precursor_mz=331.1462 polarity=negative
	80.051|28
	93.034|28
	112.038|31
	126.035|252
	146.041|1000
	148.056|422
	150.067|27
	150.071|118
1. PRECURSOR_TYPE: [M-H]-
2. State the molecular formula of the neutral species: C18H21FN2O3
3. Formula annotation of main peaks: 150.071 C9H9FN-; 148.056 C9H7FN-; 146.041 C9H5FN-
4. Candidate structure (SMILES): O=C(O)C1CCC(C(=O)N2CCCc3cc(F)ccc32)N1C1CC1
5. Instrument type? Bruker timsTOF Pro 2
6. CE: 60 eV
7. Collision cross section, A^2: 200.9
